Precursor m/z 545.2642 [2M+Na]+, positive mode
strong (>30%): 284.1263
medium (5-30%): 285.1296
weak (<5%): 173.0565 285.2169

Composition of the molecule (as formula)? C15H19NO3. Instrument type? Bruker timsTOF Pro 2. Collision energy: stepped 20/40/60 eV. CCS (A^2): 232.6.
